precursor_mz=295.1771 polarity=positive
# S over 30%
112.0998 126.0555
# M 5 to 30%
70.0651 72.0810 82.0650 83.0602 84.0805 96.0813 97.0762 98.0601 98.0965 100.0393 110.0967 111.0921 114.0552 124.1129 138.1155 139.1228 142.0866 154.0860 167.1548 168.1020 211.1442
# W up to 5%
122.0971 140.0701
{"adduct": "[M+H]+", "formula": "C14H22N4O3", "smiles": "Cc1nc(CN2CCCN(C3CC(C)OC3=O)CC2)no1", "instrument": "Bruker timsTOF Pro 2", "collision_energy": "40 eV", "ccs": "165.0"}
